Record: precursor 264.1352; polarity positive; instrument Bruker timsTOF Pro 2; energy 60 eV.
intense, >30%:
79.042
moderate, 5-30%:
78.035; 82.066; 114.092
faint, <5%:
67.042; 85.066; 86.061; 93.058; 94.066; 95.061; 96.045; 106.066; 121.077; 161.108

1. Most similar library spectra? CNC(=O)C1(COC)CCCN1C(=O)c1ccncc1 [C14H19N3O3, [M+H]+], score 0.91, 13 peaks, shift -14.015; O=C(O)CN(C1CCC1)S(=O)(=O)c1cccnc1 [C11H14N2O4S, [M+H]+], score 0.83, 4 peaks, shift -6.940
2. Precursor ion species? [M+H]+
3. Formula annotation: C13H17N3O3
4. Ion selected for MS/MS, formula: C13H18N3O3+
5. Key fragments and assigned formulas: 114.092 C6H12NO+, 93.058 C6H7N+, 82.066 C5H8N+, 79.042 C5H5N+, 78.035 C5H4N+
6. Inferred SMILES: COCC1(C(N)=O)CCCN1C(=O)c1ccncc1
7. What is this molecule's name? 2-(methoxymethyl)-1-(pyridine-4-carbonyl)pyrrolidine-2-carboxamide
